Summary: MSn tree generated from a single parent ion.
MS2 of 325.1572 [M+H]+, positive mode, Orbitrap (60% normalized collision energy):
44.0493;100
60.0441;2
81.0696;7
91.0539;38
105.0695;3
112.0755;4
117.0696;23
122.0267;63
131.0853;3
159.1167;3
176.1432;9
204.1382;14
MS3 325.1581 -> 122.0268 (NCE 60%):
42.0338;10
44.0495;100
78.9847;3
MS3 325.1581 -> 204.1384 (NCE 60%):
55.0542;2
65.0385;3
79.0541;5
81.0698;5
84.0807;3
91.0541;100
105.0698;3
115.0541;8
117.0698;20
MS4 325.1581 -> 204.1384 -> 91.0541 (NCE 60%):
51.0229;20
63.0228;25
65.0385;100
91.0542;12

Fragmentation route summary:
C16H25N2O3S+ -(C13H17NO)-> C3H8NO2S+
C16H25N2O3S+ -(C3H7NO2S)-> C13H18NO+ -(C6H11NO)-> C7H7+
- Anyone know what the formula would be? C16H24N2O3S
- Output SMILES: CN(CC(=O)N1CCCCC(c2ccccc2)C1)S(C)(=O)=O
